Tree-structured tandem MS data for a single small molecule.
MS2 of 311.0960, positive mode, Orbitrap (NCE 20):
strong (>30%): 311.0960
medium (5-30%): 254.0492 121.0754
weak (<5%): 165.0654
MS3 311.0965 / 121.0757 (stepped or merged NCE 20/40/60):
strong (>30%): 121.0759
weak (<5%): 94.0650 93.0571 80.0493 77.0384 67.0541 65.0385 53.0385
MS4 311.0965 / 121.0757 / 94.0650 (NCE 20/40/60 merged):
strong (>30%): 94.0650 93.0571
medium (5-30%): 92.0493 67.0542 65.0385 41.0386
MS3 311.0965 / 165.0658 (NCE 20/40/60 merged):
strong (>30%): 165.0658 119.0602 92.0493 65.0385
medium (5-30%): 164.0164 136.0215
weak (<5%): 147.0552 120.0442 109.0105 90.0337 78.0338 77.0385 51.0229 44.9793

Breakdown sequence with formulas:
C16H15N4OS+, minus C9H6N2OS gives C7H9N2+, minus CHN gives C6H8N+
- Adduct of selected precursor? [M+H]+
- Proposed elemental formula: C16H14N4OS
- 2D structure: Cc1cccc2sc(NC(=O)c3cc4c(nn3)CCC4)nc12
